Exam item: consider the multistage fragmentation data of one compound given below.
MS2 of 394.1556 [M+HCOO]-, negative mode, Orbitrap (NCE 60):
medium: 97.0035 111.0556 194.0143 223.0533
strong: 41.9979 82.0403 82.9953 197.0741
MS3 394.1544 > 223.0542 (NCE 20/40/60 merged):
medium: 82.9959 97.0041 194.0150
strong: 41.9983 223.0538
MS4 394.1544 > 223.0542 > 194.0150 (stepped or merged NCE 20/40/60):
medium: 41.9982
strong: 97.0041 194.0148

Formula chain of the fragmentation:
C17H24N5O4S- -(C7H13N3O2)-> C10H11N2O2S- -(C2H5)-> C8H6N2O2S-
1. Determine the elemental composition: C16H23N5O2S
2. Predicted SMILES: CCCn1nccc1NC(=O)NC(CC)C(=O)NCc1cccs1
